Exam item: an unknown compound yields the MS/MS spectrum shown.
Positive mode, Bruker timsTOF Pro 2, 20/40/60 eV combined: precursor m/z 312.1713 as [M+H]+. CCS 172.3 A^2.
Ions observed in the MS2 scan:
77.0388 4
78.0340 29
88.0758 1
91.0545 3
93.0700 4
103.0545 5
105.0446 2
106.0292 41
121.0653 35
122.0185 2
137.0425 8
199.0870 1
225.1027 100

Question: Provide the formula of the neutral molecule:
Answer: C18H21N3O2
Question: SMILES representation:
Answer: CC(C)C(=O)NC(C)c1ccc(NC(=O)c2ccncc2)cc1
